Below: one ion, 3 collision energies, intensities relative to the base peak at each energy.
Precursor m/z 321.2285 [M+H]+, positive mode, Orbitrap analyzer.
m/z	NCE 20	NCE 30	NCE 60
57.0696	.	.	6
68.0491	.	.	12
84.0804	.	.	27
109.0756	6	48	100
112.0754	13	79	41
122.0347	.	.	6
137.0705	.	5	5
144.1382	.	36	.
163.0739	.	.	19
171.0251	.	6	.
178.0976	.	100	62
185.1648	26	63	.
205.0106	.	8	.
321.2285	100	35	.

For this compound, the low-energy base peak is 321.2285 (C17H29N4O2+) and the high-energy base peak is 109.0756 (C6H9N2+).
FRAGMENTS: 185.1648 C10H21N2O+; 178.0976 C9H12N3O+; 163.0739 C8H9N3O+; 144.1382 C8H18NO+; 112.0754 C6H10NO+; 109.0756 C6H9N2+; 84.0804 C5H10N+; 68.0491 C4H6N+
FORMULA: C17H28N4O2
SMILES: Cc1n[nH]c(C)c1CC(=O)N1CCC(C(=O)NCC(C)C)CC1
